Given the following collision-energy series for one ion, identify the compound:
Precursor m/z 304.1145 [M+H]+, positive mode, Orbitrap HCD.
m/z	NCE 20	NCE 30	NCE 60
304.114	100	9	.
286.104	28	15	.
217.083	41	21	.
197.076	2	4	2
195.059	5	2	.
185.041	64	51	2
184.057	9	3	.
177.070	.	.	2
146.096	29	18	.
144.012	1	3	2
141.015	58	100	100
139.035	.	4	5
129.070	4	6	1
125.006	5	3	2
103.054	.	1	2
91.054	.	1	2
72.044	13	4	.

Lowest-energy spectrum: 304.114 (C17H16F2NO2+) on top. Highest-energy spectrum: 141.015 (C7H3F2O+) on top.
1. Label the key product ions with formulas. 286.104 C17H14F2NO+; 185.041 C9H7F2O2+; 146.096 C10H12N+; 141.015 C7H3F2O+; 72.044 C3H6NO+
2. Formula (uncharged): C17H15F2NO2
3. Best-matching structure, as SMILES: O=C(c1c(F)cccc1F)N1CCOC(c2ccccc2)C1
